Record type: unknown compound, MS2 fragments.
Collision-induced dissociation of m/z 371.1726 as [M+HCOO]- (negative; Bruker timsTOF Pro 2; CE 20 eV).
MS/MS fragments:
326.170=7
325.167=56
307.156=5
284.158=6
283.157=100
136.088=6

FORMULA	C18H22N4O2
SMILES	CC(C)c1nccc(NCCN2Cc3ccccc3OCC2=O)n1
